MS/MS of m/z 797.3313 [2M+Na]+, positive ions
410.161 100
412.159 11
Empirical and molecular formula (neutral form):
C21H26ClN3O2
Note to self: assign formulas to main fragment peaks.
410.161 C21H26ClN3NaO2+
Instrument:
Bruker timsTOF Pro 2
CE:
20 eV
CCS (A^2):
275.8
